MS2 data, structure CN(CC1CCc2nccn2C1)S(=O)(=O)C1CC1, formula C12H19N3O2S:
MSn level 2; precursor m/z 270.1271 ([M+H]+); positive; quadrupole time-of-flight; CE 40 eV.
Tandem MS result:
82.053|33
95.061|13
107.061|10
121.077|100
122.084|51
136.100|10
150.103|14
270.127|11
